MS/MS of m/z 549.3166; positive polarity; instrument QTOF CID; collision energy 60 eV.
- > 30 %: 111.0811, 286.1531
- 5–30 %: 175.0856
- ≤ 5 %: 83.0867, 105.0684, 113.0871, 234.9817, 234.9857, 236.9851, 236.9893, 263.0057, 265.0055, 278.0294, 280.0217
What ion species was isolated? [2M+Na]+. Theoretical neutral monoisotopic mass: 263.1634. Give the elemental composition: C14H21N3O2. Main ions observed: 286.1531 C14H21N3NaO2+; 111.0811 C7H11O+. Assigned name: N-[(5-cyclopropyl-1,2,4-oxadiazol-3-yl)methyl]-N-methyl-1-propylcyclopropane-1-carboxamide. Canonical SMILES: CCCC1(C(=O)N(C)Cc2noc(C3CC3)n2)CC1.
